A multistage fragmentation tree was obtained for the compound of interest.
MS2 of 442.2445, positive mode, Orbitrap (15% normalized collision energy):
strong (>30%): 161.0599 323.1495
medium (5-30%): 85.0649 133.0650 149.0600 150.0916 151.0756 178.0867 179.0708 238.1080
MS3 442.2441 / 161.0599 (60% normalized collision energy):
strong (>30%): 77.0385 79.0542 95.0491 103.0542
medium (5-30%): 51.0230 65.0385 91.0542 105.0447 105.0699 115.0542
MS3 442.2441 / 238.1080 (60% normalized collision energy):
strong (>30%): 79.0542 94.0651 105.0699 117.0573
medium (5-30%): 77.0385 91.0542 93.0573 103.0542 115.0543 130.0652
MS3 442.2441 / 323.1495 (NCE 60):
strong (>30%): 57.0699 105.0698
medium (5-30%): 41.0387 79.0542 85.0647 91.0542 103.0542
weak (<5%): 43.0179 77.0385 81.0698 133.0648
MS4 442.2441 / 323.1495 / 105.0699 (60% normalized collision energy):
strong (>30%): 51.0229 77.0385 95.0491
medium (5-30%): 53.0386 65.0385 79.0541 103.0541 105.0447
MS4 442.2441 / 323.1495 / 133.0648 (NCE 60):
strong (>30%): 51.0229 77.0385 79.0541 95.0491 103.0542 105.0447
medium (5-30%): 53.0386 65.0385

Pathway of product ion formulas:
C22H36NO8+, minus C12H27NO6 gives C10H9O2+
C22H36NO8+, minus C5H13NO2 gives C17H23O6+, minus C9H14O6 gives C8H9+
C22H36NO8+, minus C5H13NO2 gives C17H23O6+, minus C8H14O5 gives C9H9O+
Adduct	[M+NH4]+
Formula	C22H32O8
Class	Prenol lipids / Monoterpenoids
Np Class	Terpenoids / Monoterpenoids
Name	Didrovaltrate
Smiles	CC(=O)OC1CC2C(COC(=O)CC(C)C)=COC(OC(=O)CC(C)C)C2C12CO2
